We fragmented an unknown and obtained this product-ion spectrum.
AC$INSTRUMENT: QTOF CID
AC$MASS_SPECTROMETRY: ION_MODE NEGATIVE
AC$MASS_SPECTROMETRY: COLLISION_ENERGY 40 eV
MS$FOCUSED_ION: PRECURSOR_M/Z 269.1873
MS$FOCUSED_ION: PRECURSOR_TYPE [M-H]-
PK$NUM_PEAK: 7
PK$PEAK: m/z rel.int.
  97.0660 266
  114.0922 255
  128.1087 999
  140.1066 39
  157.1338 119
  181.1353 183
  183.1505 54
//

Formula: C14H26N2O3
Rdbe: 3
Groups: carboxylic acid, amide, tertiary amine, piperazine
Smiles: CCC(C)CC(=O)N1CCN(C(C)CC(=O)O)CC1
